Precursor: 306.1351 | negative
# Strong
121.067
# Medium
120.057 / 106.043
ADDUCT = [M-H]-
FORMULA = C16H21NO5
SMILES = Cc1cc(C)cc(OCCC(=O)N2CCOCC2C(=O)O)c1
INSTRUMENT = Bruker timsTOF Pro 2
COLLISION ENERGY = 60 eV
CCS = 173.8
